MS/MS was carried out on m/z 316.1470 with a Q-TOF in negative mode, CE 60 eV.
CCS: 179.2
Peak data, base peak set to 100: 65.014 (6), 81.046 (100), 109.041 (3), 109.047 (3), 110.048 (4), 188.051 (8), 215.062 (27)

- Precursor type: [M-H]-
- Uncharged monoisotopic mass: 317.1540
- Candidate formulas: C17H20FN3O2 (+1.0 ppm), C17H23N3OS (-6.0 ppm), C13H16FN9 (+9.5 ppm); 29 CHNOPSFCl formulas within 10 ppm
- What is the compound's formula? C17H20FN3O2
- Fragment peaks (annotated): 215.062 C12H8FN2O-; 188.051 C11H7FNO-; 65.014 C3HN2-
- 2D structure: Cc1cc(C(=O)N(Cc2cccc(F)c2)CC2CCCO2)[nH]n1
